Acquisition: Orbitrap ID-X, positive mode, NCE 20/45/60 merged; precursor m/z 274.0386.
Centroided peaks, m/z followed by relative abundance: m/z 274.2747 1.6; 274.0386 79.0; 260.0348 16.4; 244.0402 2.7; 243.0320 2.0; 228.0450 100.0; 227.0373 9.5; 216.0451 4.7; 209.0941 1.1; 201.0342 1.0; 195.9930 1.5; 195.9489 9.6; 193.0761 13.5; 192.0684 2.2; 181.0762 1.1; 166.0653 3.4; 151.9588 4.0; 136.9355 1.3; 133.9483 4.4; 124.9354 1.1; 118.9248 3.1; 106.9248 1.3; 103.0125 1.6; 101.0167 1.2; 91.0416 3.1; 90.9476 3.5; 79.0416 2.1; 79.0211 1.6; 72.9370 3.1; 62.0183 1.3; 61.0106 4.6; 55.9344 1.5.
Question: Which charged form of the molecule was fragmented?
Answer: [M+H]+
Question: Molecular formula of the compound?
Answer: C13H8ClN3O2
Question: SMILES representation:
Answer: O=[N+]([O-])c1ccc2nc(-c3ccc(Cl)cc3)[nH]c2c1
